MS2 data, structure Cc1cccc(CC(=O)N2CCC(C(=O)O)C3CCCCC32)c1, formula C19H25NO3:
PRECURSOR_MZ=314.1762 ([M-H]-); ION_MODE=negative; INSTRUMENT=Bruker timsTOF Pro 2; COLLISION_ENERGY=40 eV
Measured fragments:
+++ (> 30 %): 182.1186 [C10H16NO2-]. ++ (5–30 %): 105.0705 [C8H9-] 270.1856 [C18H24NO-]. + (≤ 5 %): 131.0496 [C9H7O-].
CCS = 189.9
